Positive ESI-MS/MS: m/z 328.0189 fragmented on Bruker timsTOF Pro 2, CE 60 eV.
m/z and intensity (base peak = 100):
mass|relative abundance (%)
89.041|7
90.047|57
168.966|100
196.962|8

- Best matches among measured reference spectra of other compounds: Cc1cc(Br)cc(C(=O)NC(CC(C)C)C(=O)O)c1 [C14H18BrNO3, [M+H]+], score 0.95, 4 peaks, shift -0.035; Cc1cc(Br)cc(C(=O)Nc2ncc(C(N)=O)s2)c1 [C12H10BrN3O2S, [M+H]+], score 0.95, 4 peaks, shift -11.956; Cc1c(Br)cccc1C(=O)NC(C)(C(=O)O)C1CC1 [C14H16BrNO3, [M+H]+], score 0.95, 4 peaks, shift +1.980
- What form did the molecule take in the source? [M+H]+
- Formula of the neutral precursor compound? C13H14BrNO4
- SMILES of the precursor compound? Cc1c(Br)cccc1C(=O)N1CCOC(C(=O)O)C1
